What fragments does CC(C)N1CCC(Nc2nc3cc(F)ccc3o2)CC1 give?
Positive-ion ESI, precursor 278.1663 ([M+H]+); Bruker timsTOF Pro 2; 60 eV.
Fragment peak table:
strong (>30%): 126.128 [C8H16N+] 111.024 84.081 [C5H10N+] 83.029 82.066 [C5H8N+]
medium (5-30%): 153.046 [C7H6FN2O+] 112.112 [C7H14N+] 110.040 [C6H5FN+] 98.040 80.050 [C5H6N+] 70.066 [C4H8N+]
weak (<5%): 191.061 [C10H8FN2O+] 112.055 102.032 [C7H4N+] 98.097 [C6H12N+]
